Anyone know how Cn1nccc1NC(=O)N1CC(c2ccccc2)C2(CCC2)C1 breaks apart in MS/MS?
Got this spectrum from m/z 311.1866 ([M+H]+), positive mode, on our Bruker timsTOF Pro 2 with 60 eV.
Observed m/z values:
77.0394 (3)
81.0452 (2)
83.0245 (4)
91.0550 (34)
96.0564 (20)
115.0550 (8)
117.0710 (4)
124.0512 (100)
127.0547 (6)
129.0701 (16)
141.0705 (3)
Collision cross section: 182.4
